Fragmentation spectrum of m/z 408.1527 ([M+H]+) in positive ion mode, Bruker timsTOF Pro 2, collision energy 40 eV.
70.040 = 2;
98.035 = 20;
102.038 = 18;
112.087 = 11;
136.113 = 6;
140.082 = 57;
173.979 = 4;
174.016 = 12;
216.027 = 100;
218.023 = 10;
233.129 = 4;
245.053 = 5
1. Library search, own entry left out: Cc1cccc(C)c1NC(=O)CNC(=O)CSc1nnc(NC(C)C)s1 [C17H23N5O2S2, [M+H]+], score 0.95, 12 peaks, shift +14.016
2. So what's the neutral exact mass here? 407.1450
3. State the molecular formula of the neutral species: C18H25N5O2S2
4. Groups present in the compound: amide, thioether, benzene ring
5. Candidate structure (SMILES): Cc1cc(C)c(NC(=O)CNC(=O)CSc2nnc(NC(C)C)s2)c(C)c1
